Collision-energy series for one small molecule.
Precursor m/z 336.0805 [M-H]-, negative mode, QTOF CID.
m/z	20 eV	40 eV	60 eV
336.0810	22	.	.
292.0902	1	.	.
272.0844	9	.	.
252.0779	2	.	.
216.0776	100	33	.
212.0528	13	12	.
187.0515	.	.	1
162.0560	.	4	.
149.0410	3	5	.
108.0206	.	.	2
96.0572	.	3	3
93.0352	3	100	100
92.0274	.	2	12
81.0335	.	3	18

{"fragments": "216.0776 C11H10N3O2-, 212.0528 C10H8F2NO2-", "formula": "C15H13F2N3O4", "smiles": "C(C(=O)O)n1ccc(NC(=O)c2ccc(OC3CC3(F)F)cc2)n1"}
